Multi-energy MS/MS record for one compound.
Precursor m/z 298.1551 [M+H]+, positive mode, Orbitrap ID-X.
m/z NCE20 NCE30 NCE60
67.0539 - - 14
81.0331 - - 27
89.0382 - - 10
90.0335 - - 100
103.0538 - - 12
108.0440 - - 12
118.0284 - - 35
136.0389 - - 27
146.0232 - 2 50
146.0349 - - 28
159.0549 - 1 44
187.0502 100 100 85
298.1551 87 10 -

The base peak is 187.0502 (C10H7N2O2+) when the collision energy is low and 90.0335 (C6H4N+) when it is high.
Question: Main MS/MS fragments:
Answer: 187.0502 C10H7N2O2+; 159.0549 C9H7N2O+; 118.0284 C7H4NO+; 108.0440 C6H6NO+; 90.0335 C6H4N+; 89.0382 C7H5+; 81.0331 C5H5O+; 67.0539 C5H7+
Question: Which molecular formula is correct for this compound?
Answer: C17H19N3O2
Question: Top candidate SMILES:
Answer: Cc1nnc(-c2ccc(C(=O)N3CCC(C4CC4)C3)cc2)o1
